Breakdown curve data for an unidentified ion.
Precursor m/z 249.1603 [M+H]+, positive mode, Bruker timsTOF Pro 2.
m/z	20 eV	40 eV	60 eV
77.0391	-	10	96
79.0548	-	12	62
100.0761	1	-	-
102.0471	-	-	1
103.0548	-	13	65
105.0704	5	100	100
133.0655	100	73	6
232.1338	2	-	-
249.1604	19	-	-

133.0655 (C9H9O+) dominates at low energy and 105.0704 (C8H9+) at high energy.
fragments: 133.0655 C9H9O+, 105.0704 C8H9+, 103.0548 C8H7+, 77.0391 C6H5+
formula: C14H20N2O2
smiles: Cc1ccc(C)c(C(=O)N2CCOC(CN)C2)c1
